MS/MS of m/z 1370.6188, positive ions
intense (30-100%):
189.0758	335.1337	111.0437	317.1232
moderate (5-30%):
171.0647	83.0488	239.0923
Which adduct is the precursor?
[M+NH4]+
Which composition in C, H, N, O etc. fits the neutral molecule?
C62H96O32
Formula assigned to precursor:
C62H100NO32+
Compound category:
Terpene glycosides
Enter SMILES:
CC(=O)OC1C(C)OC(OC(=O)C23CCC4(C)C(=CCC5C6(C)CC(O)C(OC7OC(C(=O)O)C(O)C(O)C7O)C(C)(C(=O)O)C6CCC54C)C2CC(C)(C)CC3O)C(OC2OC(C)C(O)C(OC3OC(CO)C(O)C(O)C3O)C2O)C1OC1OC(CO)C(O)C(O)C1O
Instrument:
Orbitrap ID-X
Which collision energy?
merged NCE 15/20/60
